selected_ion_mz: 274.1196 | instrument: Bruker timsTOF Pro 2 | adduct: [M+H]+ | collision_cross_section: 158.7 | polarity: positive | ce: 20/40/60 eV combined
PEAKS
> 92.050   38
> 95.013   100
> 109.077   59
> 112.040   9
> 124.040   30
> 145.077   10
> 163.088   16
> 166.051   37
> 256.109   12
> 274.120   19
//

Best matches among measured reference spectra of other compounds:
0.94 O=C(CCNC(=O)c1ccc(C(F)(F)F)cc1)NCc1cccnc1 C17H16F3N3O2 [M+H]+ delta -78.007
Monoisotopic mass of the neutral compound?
273.1113
Composition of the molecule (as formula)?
C14H15N3O3
Composition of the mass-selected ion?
C14H16N3O3+
Which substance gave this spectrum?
3-[(furan-2-yl)formamido]-N-[(pyridin-2-yl)methyl]propanamide
Which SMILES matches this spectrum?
O=C(CCNC(=O)c1ccco1)NCc1ccccn1
